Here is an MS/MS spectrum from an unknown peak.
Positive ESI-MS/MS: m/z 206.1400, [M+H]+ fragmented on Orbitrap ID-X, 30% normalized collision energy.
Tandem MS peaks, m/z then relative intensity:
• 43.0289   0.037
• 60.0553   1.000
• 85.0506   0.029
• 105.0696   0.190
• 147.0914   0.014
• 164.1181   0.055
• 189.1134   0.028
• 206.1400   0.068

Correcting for [M+H]+, the parent compound comes out at 206.1400 - 1.0073 = 205.1327 Da.
At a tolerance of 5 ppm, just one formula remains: C10H15N5, with -0.1 ppm error and an RDBE of 6.
Major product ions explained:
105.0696 C8H9+, loss of C2H7N5
60.0553 CH6N3+, loss of C9H10N2
43.0289 CH3N2+, loss of C9H13N3
Product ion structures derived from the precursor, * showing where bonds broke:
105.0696 *CCc1ccccc1
60.0553 *N=C(N)N
Assigned: Phenformin / C10H15N5 / NC(N)=NC(N)=NCCc1ccccc1
